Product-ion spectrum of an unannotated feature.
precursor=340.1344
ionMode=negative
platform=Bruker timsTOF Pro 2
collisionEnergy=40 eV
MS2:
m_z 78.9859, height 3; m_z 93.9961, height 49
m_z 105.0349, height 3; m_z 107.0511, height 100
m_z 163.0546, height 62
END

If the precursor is [M-H]-, then M = 340.1344 + 1.0073 = 341.1417 Da.
Accurate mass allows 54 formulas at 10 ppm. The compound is C15H23N3O4S (+2.2 ppm, 6 rings plus double bonds).
My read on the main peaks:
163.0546 C5H11N2O2S-, loss of C10H11NO2
107.0511 C7H7O-, loss of C8H15N3O3S
105.0349 C7H5O-, loss of C8H17N3O3S
93.9961 CH4NO2S-, loss of C14H18N2O2
78.9859 CH3O2S-, loss of C14H19N3O2
The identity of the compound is Cc1ccc(OCCNC(=O)N2CCN(S(C)(=O)=O)CC2)cc1, formula C15H23N3O4S.
